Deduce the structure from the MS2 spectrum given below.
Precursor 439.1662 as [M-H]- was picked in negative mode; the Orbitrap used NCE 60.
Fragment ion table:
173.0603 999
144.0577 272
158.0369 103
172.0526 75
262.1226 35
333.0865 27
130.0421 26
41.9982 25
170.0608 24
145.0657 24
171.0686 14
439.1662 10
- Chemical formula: C27H24N2O4
- Notes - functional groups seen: imide; phenol; urea; benzene ring
- What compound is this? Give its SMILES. Cc1cc(O)cc(C)c1C=C1C(=O)N(Cc2ccccc2)C(=O)N(Cc2ccccc2)C1=O
